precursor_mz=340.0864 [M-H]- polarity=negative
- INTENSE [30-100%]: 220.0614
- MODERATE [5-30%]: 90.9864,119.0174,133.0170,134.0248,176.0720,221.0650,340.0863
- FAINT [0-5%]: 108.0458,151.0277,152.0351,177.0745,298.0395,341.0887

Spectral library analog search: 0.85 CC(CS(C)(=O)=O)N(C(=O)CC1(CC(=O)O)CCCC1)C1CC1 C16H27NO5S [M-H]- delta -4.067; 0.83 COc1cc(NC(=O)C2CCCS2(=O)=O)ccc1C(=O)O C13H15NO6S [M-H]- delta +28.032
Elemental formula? C15H19NO6S
Structure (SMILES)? CC(C)Oc1ccc(C(=O)O)cc1NC(=O)C1CCCS1(=O)=O
Name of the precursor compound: 3-(1,1-dioxo-1lambda6-thiolane-2-amido)-4-(propan-2-yloxy)benzoic acid
MS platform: Bruker timsTOF Pro 2
Collision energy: 20/40/60 eV combined
CCS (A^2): 177.8
